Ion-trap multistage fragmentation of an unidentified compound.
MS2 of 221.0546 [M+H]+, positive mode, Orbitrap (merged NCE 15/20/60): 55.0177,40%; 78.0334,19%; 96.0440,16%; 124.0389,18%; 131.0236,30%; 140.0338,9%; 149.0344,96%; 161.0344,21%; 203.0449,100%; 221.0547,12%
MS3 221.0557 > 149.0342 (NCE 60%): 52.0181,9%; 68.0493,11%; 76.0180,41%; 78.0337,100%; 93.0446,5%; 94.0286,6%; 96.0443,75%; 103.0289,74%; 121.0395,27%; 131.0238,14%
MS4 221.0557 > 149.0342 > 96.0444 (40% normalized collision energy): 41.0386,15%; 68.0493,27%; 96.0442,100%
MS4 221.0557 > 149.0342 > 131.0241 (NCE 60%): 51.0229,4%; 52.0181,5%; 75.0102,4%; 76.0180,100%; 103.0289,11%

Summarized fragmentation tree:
C10H9N2O4+ -(C3H4O2)-> C7H5N2O2+ -(H2O)-> C7H3N2O+
1. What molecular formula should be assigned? C10H8N2O4
2. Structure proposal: O=C(O)CCN1C(=O)c2cccnc2C1=O
